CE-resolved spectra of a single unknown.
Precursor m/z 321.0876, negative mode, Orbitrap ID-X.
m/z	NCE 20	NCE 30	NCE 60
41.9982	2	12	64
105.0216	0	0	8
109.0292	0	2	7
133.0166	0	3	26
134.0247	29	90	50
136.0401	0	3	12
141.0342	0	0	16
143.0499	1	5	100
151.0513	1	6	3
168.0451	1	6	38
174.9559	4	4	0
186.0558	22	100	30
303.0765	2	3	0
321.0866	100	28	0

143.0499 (C10H7O-) becomes the base peak at high energy, while 321.0866 (C18H13N2O4-) holds that role at low energy.
- Which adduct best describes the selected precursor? [M-H]-
- Base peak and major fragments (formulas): 186.0558 C11H8NO2-; 168.0451 C11H6NO-; 143.0499 C10H7O-; 141.0342 C10H5O-; 136.0401 C7H6NO2-; 134.0247 C7H4NO2-; 133.0166 C7H3NO2-; 41.9982 CNO-
- What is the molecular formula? C18H14N2O4
- Translate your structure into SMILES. O=C(NN=Cc1ccc(O)c(O)c1)c1cc2ccccc2cc1O
- State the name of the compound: Dynasore
